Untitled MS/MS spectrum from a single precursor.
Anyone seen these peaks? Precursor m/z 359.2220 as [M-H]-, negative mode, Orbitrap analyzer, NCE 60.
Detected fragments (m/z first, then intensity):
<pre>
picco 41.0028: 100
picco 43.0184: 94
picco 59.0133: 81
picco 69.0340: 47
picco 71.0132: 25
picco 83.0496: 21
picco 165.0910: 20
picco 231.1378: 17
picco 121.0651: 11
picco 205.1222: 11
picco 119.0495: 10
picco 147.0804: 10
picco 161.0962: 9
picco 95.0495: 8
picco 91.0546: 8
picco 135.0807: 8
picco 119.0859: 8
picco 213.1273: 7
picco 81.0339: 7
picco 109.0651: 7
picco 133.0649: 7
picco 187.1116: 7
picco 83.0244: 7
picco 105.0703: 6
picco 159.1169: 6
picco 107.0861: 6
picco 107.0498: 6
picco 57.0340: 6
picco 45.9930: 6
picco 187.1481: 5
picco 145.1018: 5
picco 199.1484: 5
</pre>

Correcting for [M-H]-, the parent compound comes out at 359.2220 + 1.0073 = 360.2293 Da.
Formula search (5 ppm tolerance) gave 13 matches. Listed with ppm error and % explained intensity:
C16H33N4O3P +0.7 ppm, 94%
C15H29FN6O3 +2.1 ppm, 94%
C22H32O4 -2.2 ppm, 98%
C15H32N6O2S -4.1 ppm, 94%
C20H31F3O2 +4.6 ppm, 92%
With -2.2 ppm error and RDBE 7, C22H32O4 fits the fragments better than the alternatives.
Main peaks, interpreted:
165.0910 C10H13O2-, loss of C12H18O2
83.0496 C5H7O-, loss of C17H24O3
71.0132 C3H3O2-, loss of C19H28O2
69.0340 C4H5O-, loss of C18H26O3
59.0133 C2H3O2-, loss of C20H28O2; acetate or sugar cross-ring ion
43.0184 C2H3O-, loss of C20H28O3
41.0028 C2HO-, loss of C20H30O3
Annotation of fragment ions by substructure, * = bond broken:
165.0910 *C1CC(=CCCCC(=O)O)CC1*
83.0496 *C=CC(O)C(*)C
71.0132 *CCC(=O)O
69.0340 *CCCC(*)=O
Verdict: Iloprost, formula C22H32O4, SMILES C(CCCC(=O)O)=C1CC2CC(O)C(C=CC(O)C(C)CC#CC)C2C1.
Classification: Fatty Acyls / Eicosanoids
